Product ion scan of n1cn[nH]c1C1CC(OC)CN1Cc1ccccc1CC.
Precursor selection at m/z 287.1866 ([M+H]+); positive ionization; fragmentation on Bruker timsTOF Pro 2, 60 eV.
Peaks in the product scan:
91.055 (100) C7H7+ | 117.070 (48) C9H9+ | 119.086 (39) C9H11+ | 103.055 (30) C8H7+ | 77.039 (26) C6H5+ | 104.062 (24) C8H8+ | 115.055 (21) C9H7+ | 93.070 (8) C7H9+ | 78.047 (5) C6H6+ | 135.067 (5) C6H7N4+ |
79.055 (4) C6H7+ | 108.056 (4) C5H6N3+ | 81.045 (3) C4H5N2+ | 102.047 (3) C8H6+ | 93.045 (3) C5H5N2+
